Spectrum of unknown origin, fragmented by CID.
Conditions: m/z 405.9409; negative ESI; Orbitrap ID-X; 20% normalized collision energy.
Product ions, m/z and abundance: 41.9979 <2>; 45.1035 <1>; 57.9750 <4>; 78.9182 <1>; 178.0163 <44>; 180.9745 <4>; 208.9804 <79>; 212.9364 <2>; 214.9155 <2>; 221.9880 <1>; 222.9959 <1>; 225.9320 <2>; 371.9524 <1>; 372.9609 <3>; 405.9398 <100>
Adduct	[M-H]-
Precursor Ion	C16H10BrClN3OS-
Formula	C16H11BrClN3OS
Smiles	O=C(CSc1n[nH]c(-c2ccccc2Cl)n1)c1ccc(Br)cc1
